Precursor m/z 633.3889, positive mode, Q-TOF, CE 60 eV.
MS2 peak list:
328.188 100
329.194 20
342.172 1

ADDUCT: [2M+Na]+
FORMULA: C18H27NO3
FRAGMENTS: 328.188 C18H27NNaO3+
